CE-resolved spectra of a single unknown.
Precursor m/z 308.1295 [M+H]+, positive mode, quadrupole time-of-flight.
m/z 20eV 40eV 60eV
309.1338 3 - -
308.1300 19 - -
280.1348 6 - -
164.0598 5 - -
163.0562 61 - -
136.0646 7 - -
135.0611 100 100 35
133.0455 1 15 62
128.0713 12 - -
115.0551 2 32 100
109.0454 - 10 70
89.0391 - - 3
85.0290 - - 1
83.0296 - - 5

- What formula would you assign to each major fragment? 163.0562 C10H8FO+, 135.0611 C9H8F+, 133.0455 C9H6F+, 128.0713 C6H10NO2+, 109.0454 C7H6F+
- Which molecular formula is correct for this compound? C16H18FNO4
- Give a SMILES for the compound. O=C(O)CC1CN(C(=O)C2(c3cccc(F)c3)CC2)CCO1
